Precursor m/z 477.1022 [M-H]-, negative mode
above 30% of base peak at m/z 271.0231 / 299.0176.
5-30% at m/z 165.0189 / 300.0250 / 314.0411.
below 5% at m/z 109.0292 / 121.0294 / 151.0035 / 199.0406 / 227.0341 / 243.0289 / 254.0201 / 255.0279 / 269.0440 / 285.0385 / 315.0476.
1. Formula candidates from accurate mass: C20H12F6N8 (+1.2 ppm), C22H22O12 (-3.5 ppm), C23H20F2O9 (+4.1 ppm), C19H22F3N2O7P (-4.6 ppm), C26H23ClN2O3S (-4.8 ppm); 223 CHNOPSFCl formulas within 5 ppm
2. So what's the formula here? C22H22O12
3. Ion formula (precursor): C22H21O12-
4. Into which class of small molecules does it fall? Flavonoids / Flavonoid glycosides
5. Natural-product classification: Shikimates and Phenylpropanoids / Flavonoids
6. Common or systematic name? Rhamnetin 3-O-
7. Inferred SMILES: COc1cc(O)c2c(=O)c(OC3OC(CO)C(O)C(O)C3O)c(-c3ccc(O)c(O)c3)oc2c1
8. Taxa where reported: Oxytropis strobilacea, Oxytropis racemosa
9. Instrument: Orbitrap ID-X
10. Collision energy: NCE 60%
